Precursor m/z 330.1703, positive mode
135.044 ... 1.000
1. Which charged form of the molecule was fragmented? [M+H]+
2. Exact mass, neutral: 329.1627
3. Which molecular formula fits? C19H23NO4
4. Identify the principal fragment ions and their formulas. 135.044 C8H7O2+
5. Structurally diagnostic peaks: 135.044 = methylenedioxybenzyl or methoxybenzoyl
6. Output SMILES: CCC(CO)NCc1ccc(OCc2ccc3c(c2)OCO3)cc1
7. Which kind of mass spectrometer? Orbitrap ID-X
8. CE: NCE 15%
